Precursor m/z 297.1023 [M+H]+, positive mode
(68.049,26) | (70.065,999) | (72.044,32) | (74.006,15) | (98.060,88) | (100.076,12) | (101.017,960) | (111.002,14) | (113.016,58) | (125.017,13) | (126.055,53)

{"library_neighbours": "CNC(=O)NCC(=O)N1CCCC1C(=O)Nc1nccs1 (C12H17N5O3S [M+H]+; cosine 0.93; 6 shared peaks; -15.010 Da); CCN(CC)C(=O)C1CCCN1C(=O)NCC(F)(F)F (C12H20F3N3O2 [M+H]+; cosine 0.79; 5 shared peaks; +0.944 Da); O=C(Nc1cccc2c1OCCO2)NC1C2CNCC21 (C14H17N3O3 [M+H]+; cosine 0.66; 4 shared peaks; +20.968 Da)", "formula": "C12H16N4O3S", "fragments": "101.017 C3H5N2S+, 98.060 C5H8NO+, 70.065 C4H8N+", "diagnostic_ions": "70.065 = pyrrolinium (proline/pyrrolidine immonium)", "groups": "amide, pyrrolidine, thiazole", "smiles": "CC(=O)NCC(=O)N1CCCC1C(=O)Nc1nccs1", "name": "1-(2-acetamidoacetyl)-N-(1,3-thiazol-2-yl)pyrrolidine-2-carboxamide", "instrument": "Bruker timsTOF Pro 2", "collision_energy": "60 eV", "ccs": "159.9"}
